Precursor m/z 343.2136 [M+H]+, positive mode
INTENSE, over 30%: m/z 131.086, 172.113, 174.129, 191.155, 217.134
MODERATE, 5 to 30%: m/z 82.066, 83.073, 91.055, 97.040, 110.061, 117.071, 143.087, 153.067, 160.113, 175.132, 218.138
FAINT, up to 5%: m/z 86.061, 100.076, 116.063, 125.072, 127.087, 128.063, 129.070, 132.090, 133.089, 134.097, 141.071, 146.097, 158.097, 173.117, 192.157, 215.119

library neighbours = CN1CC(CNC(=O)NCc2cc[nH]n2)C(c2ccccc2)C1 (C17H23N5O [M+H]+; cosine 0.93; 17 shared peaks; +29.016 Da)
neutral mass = 342.2056
candidate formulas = C19H26N4O2 (+2.2 ppm), C17H31N2O3P (-2.6 ppm), C16H30N4O2S (-7.7 ppm), C13H31ClN4O4 (+8.6 ppm); 33 CHNOPSFCl formulas within 10 ppm
formula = C19H26N4O2
fragments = 217.134 C13H17N2O+; 191.155 C12H19N2+; 174.129 C12H16N+; 172.113 C12H14N+; 131.086 C10H11+
diagnostic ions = 91.055 = benzyl/tropylium
smiles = CCc1onc(C)c1NC(=O)NCC1CN(C)CC1c1ccccc1
instrument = Bruker timsTOF Pro 2
collision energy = 40 eV
ccs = 188.2
